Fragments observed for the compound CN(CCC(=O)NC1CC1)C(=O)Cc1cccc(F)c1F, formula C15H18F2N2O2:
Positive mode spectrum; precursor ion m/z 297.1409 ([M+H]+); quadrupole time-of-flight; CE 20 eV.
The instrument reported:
strong (>30%): 198.0729 [C10H10F2NO+] 240.0835 [C12H12F2NO2+]
medium (5-30%): 112.0761 [C6H10NO+] 143.1185 [C7H15N2O+] 186.0730 [C9H10F2NO+]
weak (<5%): 82.0651 [C5H8N+] 86.0598 [C4H8NO+] 297.1399 [C15H19F2N2O2+]
